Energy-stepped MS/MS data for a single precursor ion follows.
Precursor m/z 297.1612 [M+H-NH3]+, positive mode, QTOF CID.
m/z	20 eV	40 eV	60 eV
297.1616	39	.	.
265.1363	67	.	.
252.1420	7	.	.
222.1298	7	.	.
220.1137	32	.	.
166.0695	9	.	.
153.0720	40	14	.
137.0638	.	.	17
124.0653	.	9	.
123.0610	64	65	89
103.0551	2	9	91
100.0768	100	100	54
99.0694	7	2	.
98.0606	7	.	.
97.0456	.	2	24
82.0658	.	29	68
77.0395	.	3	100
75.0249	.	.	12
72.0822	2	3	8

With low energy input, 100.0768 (C5H10NO+) is the prominent product ion; with high energy input, 77.0395 (C6H5+) is.
fragments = 265.1363 C17H17N2O+, 103.0551 C8H7+, 100.0768 C5H10NO+, 82.0658 C5H8N+, 77.0395 C6H5+, 75.0249 C6H3+
formula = C18H23N3O2
smiles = n1(-c2ccc(CN3CCOC4(CCOCC4)C3)cc2)cccn1
name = 4-{[4-(1H-pyrazol-1-yl)phenyl]methyl}-1,9-dioxa-4-azaspiro[5.5]undecane
